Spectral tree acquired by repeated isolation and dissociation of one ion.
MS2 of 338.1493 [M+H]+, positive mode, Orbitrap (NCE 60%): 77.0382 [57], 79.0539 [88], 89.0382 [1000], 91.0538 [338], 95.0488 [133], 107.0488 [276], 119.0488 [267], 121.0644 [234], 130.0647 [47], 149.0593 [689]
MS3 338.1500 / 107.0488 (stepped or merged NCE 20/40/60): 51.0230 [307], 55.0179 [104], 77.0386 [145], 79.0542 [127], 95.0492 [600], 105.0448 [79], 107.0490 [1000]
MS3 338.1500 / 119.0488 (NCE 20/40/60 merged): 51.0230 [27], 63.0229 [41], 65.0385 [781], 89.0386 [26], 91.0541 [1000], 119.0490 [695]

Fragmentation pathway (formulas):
C19H20N3O3+, minus C12H13N3O2 gives C7H7O+
C19H20N3O3+, minus C11H13N3O2 gives C8H7O+
{"formula": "C19H19N3O3", "smiles": "COCc1cccc(C(=O)N(C)Cc2nc(=O)c3ccccc3[nH]2)c1"}
